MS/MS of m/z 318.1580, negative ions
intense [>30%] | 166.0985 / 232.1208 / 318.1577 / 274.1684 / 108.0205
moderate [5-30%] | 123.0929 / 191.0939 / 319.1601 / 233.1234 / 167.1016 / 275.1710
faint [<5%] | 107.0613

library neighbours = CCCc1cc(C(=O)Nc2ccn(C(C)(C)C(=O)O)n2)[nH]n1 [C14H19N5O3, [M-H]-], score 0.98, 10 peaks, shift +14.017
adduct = [M-H]-
neutral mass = 319.1644
formula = C15H21N5O3
smiles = CC(C)(C)c1cc(C(=O)Nc2ccn(C(C)(C)C(=O)O)n2)[nH]n1
name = 2-[3-(3-tert-butyl-1H-pyrazole-5-amido)-1H-pyrazol-1-yl]-2-methylpropanoic acid
instrument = Bruker timsTOF Pro 2
collision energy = 20/40/60 eV combined
ccs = 182.6
